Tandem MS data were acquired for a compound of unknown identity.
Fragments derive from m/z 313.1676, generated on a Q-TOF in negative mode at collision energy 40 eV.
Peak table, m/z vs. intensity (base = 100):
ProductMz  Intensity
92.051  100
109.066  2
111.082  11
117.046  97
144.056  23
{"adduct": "[M-H]-", "formula": "C17H22N4O2", "smiles": "CC1(CNC(=O)c2cnn(-c3ccccc3)n2)CCCCC1O"}
